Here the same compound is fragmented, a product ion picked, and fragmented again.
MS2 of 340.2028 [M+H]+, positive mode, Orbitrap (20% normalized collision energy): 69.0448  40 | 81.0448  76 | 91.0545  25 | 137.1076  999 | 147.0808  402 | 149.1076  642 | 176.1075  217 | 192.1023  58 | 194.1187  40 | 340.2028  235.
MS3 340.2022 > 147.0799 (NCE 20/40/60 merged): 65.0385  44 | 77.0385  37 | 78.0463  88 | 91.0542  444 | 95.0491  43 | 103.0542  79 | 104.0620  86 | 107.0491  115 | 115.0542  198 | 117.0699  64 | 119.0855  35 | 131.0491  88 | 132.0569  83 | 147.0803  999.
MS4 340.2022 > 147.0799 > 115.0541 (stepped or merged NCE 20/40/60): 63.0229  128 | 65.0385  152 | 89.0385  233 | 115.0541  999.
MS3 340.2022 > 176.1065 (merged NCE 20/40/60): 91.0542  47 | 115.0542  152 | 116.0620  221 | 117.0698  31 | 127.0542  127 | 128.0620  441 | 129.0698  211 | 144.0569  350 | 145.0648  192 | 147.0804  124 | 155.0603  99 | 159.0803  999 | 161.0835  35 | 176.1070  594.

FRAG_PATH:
C20H26N3O2+ -(C10H15N3O)-> C10H11O+ -(CH4O)-> C9H7+
C20H26N3O2+ -(C9H12N2O)-> C11H14NO+
Question: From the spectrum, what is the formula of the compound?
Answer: C20H25N3O2
Question: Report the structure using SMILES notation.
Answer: COc1cccc2c1C(C(=O)NCc1cnn(CC3CCC3)c1)CC2
Question: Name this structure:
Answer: N-{[1-(cyclobutylmethyl)-1H-pyrazol-4-yl]methyl}-7-methoxy-2,3-dihydro-1H-indene-1-carboxamide
